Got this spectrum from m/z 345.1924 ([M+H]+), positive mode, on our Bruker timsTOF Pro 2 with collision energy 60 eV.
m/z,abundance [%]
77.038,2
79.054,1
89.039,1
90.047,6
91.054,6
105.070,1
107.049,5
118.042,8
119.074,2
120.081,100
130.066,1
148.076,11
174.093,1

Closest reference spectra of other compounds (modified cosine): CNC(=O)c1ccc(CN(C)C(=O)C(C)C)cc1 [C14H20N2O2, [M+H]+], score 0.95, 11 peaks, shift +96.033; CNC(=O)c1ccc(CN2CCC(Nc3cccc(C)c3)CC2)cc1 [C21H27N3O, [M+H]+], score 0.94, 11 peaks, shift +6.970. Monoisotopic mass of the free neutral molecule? 344.1848. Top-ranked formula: C18H24N4O3. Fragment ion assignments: 148.076 C9H10NO+, 120.081 C8H10N+, 107.049 C7H7O+, 91.054 C7H7+, 90.047 C7H6+. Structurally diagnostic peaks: 91.054 = benzyl/tropylium, 77.038 = phenyl. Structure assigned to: 4-({N-cyclopropyl-2-[(cyclopropylcarbamoyl)amino]acetamido}methyl)-N-methylbenzamide. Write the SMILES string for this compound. CNC(=O)c1ccc(CN(C(=O)CNC(=O)NC2CC2)C2CC2)cc1.
